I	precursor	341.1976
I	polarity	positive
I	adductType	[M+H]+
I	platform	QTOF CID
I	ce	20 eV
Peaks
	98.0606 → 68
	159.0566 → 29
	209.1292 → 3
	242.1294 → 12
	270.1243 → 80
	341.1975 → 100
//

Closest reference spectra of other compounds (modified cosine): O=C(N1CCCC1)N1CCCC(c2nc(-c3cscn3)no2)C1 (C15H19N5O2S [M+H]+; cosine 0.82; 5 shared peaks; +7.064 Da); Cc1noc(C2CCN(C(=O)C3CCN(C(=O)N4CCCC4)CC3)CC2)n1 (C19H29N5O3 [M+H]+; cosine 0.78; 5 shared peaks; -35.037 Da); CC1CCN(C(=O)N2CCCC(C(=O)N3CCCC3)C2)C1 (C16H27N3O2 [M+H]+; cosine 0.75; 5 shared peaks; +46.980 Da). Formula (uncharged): C19H24N4O2. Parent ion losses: C4H9N (pyrrolidine) to 270.1243. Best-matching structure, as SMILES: Cc1cccc(-c2noc(C3CCN(C(=O)N4CCCC4)CC3)n2)c1. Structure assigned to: 4-[3-(3-methylphenyl)-1,2,4-oxadiazol-5-yl]-1-(pyrrolidine-1-carbonyl)piperidine.
